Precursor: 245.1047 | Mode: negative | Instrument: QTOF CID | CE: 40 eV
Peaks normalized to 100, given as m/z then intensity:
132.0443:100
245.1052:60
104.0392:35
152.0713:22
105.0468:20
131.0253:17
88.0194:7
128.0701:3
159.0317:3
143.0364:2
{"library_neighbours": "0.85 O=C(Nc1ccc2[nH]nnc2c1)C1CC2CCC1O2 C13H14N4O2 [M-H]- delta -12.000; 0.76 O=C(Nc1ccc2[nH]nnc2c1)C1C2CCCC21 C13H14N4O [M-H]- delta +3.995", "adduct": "[M-H]-", "formula": "C12H14N4O2", "smiles": "C1CCOCC1C(=O)Nc1ccc2[nH]nnc2c1"}
